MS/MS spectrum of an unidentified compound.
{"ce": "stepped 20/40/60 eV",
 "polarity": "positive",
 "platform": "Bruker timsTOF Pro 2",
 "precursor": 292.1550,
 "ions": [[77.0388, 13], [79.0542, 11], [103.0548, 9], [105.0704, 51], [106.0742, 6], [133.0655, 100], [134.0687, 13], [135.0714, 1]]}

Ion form [M+H]+; neutral M computed as 292.1550 - 1.0073 = 291.1477.
formula_candidates=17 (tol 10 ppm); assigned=C16H21NO4; error=+2.3 ppm; rdbe=7
Fragment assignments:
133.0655 C9H9O+, loss of C7H13NO3
105.0704 C8H9+, loss of C8H13NO4
103.0548 C8H7+, loss of C8H15NO4
77.0388 C6H5+, loss of C10H17NO4; phenyl
Rough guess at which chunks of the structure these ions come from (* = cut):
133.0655 *C(=O)c1cccc(C)c1C
105.0704 *c1cccc(C)c1C
103.0548 *c1cccc(C)c1C
Identified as Cc1cccc(C(=O)N(CC(=O)O)C2CCOCC2)c1C (molecular formula C16H21NO4).
